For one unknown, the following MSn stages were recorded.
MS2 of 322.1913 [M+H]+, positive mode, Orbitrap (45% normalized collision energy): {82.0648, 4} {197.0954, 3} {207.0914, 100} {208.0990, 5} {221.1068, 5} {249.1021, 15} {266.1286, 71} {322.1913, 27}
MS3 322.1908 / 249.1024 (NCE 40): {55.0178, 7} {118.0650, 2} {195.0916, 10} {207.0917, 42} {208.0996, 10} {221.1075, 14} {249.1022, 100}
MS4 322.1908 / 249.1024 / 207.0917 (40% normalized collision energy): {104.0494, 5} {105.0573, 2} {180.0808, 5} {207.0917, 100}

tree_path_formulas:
C20H24N3O+, minus C4H11N gives C16H13N2O+, minus C2H2O gives C14H11N2+
Q: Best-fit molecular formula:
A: C20H23N3O
Q: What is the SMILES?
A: CC(C)(C)NC(=O)CCc1ccc2nc(-c3ccccc3)[nH]c2c1
